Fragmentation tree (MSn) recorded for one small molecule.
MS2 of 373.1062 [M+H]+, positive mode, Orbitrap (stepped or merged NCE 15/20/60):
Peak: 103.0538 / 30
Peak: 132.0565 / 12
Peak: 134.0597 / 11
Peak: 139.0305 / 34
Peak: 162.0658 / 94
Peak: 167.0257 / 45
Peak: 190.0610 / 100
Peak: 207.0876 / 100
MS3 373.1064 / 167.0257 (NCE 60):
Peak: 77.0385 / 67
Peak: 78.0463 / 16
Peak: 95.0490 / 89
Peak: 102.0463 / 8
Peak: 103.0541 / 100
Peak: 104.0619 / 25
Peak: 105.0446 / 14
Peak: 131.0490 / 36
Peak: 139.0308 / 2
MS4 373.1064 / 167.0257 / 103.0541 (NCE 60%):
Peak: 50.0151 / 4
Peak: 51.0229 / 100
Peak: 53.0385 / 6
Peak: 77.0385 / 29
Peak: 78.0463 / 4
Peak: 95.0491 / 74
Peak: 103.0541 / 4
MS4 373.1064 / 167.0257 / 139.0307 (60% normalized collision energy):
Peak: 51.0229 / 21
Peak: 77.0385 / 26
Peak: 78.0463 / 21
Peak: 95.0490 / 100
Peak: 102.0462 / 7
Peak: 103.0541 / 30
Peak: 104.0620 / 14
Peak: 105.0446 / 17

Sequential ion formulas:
C18H18ClN4O3+, minus C9H10N4O2 gives C9H8ClO+, minus CHClO gives C8H7+
C18H18ClN4O3+, minus C9H10N4O2 gives C9H8ClO+, minus CO gives C8H8Cl+
- What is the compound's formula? C18H17ClN4O3
- Structure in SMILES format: Cc1nc2cc[nH]n2c(=O)c1CC(=O)NC1CCOc2c(Cl)cccc21
